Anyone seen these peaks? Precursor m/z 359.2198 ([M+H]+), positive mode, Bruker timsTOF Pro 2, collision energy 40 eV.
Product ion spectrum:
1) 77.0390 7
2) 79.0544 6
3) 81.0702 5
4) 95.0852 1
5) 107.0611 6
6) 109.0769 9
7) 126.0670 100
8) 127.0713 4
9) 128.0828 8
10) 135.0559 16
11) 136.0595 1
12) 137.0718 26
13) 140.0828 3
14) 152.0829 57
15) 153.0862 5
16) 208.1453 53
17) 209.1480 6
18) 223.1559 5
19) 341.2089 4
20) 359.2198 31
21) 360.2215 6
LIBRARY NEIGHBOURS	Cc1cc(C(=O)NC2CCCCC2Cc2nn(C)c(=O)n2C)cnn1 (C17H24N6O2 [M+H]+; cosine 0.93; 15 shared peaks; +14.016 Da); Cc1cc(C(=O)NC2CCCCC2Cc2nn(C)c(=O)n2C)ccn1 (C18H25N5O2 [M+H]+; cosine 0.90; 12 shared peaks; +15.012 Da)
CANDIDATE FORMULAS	C13H29F3N6S (-0.4 ppm), C18H26N6O2 (+2.2 ppm), C13H32FN4O4P (-5.6 ppm), C17H33F3O2S (-7.9 ppm), C15H27F5N4 (-8.6 ppm); 40 CHNOPSFCl formulas within 10 ppm
FORMULA	C18H26N6O2
PRECURSOR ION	C18H27N6O2+
RDBE	9
GROUPS	amide
SMILES	Cc1cc(C(=O)NC2CCCCC2Cc2nn(C)c(=O)n2C)c(C)nn1
